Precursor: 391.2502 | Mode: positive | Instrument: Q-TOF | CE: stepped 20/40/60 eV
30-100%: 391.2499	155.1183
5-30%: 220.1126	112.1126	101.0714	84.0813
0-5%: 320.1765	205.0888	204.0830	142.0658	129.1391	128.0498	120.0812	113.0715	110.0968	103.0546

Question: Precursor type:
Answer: [M+H]+
Question: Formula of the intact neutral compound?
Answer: C24H30N4O
Question: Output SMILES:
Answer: O=C(NCCCN1CCCC1)NCC(c1ccccc1)c1c[nH]c2ccccc12
